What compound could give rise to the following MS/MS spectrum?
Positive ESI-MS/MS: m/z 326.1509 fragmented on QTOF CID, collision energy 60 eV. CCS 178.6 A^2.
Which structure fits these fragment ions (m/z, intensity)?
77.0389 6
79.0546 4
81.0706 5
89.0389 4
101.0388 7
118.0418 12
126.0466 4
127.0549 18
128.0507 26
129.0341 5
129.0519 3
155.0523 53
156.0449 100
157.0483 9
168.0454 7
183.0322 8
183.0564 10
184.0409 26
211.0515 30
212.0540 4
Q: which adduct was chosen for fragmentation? [M+H]+. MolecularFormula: C18H19N3O3. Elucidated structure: O=C(NCC1(CO)CCC1)c1c[nH]nc1-c1cc2ccccc2o1.
